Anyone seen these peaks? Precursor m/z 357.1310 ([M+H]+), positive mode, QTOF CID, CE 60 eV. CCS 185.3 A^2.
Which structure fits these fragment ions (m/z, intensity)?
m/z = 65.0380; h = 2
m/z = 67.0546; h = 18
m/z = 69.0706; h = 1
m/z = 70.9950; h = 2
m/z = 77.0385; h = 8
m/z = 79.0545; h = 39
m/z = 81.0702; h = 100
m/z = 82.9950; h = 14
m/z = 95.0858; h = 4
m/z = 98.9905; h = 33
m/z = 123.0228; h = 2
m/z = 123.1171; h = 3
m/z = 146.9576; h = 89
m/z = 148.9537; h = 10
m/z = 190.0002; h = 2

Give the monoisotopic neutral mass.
356.1228
Molecular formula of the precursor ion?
C16H25N2O3S2+
Fragmentation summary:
146.9576 C4H3O2S2+, 82.9950 C4H3S+, 81.0702 C6H9+, 79.0545 C6H7+, 67.0546 C5H7+
Looking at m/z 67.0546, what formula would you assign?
C5H7+
Which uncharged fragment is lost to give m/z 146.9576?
C12H22N2O
So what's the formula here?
C16H24N2O3S2
Compute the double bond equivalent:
6
Substructures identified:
amide; sulfonamide; thiophene
Top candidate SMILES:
CC(NC(=O)CN(C)S(=O)(=O)c1cccs1)C1CC2CCC1C2
